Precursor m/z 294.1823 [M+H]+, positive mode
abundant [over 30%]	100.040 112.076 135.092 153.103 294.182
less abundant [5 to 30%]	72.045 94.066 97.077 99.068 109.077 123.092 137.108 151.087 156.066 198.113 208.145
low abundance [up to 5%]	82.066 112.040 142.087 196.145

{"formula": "C15H23N3O3", "fragments": "208.145 C11H18N3O+; 153.103 C8H13N2O+; 135.092 C8H11N2+; 112.076 C6H10NO+; 100.040 C4H6NO2+", "groups": "lactone, tertiary amine, morpholine, pyrazole", "smiles": "Cc1cc(C)n(CC2CN(C3CC(C)OC3=O)CCO2)n1", "instrument": "Bruker timsTOF Pro 2", "collision_energy": "40 eV", "ccs": "162.9"}
